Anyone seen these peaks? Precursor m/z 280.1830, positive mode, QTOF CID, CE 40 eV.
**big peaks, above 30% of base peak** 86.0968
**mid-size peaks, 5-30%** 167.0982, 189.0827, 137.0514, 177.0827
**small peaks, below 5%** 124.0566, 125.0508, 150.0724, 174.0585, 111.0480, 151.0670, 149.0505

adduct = [M+H]+
candidate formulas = C12H23F2N3O2 (-0.4 ppm), C14H27ClFNO (-2.9 ppm), C15H22FN3O (+3.7 ppm), C18H21N3 (+7.8 ppm), C12H26FN3OS (-8.4 ppm); 9 CHNOPSFCl formulas within 10 ppm
formula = C15H22FN3O
precursor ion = C15H23FN3O+
fragments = 189.0827 C11H10FN2+; 167.0982 C9H12FN2+; 86.0968 C5H12N+
groups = amide; tertiary amine; aniline nitrogen; benzene ring; aryl fluoride
smiles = CC(C)N(C)CC(=O)Nc1c(F)cccc1NC1CC1
